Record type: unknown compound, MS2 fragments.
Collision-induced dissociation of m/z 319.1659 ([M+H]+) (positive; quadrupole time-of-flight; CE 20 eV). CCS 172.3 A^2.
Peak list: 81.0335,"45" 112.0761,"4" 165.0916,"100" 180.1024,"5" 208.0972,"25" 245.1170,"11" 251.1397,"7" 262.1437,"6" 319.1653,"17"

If [M+H]+ is correct, the neutral compound is 319.1659 - 1.0073 = 318.1586 Da.
A 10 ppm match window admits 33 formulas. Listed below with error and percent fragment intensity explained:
C10H22N8O2S -0.1 ppm, 94%
C17H22N2O4 +2.1 ppm, 100%
C12H23ClN6O2 +4.8 ppm, 100%
C11H23N6O3P +5.3 ppm, 100%
C10H19FN8O3 +6.9 ppm, 100%
Tied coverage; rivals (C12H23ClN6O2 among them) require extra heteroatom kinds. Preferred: C17H22N2O4, +2.1 ppm, RDBE 8.
What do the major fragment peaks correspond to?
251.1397 C13H19N2O3+, loss of C4H4O
208.0972 C11H14NO3+, loss of C6H9NO
180.1024 C10H14NO2+, loss of C7H9NO2
165.0916 C10H13O2+, loss of C7H10N2O2
112.0761 C6H10NO+, loss of C11H13NO3
81.0335 C5H5O+, loss of C12H18N2O3
Best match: 1-[2-(2,4-dimethoxyphenyl)ethyl]-3-[(furan-2-yl)methyl]-3-methylurea (C17H22N2O4), SMILES c1cc(OC)cc(OC)c1CCNC(=O)N(C)Cc1ccco1
